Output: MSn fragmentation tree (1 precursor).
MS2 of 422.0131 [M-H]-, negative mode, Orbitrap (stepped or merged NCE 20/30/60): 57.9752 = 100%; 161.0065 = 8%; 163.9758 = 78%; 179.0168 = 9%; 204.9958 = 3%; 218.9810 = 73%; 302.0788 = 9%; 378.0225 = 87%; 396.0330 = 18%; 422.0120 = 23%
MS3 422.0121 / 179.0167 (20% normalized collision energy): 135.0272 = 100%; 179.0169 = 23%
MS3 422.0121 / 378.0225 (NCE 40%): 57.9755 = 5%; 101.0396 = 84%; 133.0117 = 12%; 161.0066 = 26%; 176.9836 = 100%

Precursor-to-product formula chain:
C19H11F3NO3S2-, minus C10H4F3NOS gives C9H7O2S-
C19H11F3NO3S2-, minus CO2 gives C18H11F3NOS2-
{"formula": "C19H12F3NO3S2", "smiles": "O=C(O)c1ccc(C=C2SC(=S)N(Cc3cccc(C(F)(F)F)c3)C2=O)cc1", "name": "CY-09"}
